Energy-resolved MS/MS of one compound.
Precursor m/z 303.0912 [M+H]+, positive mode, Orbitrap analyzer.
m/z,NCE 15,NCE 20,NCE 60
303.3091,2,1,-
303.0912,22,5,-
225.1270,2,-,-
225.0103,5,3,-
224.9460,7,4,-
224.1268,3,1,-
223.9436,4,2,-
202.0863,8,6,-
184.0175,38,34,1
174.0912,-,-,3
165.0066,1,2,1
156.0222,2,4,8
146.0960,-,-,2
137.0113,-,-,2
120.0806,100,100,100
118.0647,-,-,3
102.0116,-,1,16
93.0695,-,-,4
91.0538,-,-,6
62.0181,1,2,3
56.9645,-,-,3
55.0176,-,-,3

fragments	184.0175 C6H6N3O2S+; 120.0806 C8H10N+; 102.0116 C2H4N3S+
formula	C14H14N4O2S
smiles	Cc1ccc(N2CC(C(=O)Nc3nncs3)CC2=O)cc1
